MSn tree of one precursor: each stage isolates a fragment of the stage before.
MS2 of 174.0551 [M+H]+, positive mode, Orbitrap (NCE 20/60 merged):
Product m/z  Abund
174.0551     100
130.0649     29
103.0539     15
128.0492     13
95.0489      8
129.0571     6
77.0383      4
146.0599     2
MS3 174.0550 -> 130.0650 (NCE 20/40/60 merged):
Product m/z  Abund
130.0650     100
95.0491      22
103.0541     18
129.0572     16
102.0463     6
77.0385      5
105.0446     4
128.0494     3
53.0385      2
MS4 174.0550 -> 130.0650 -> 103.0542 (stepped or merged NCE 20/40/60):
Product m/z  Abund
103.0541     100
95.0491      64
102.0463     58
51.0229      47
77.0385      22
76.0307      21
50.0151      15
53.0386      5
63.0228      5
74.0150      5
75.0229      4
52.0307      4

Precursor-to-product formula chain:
C10H8NO2+ -(CO2)-> C9H8N+ -(CHN)-> C8H7+
{"formula": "C10H7NO2", "smiles": "O=C(O)c1ccc2ncccc2c1", "name": "Quinoline-6-carboxylic acid"}
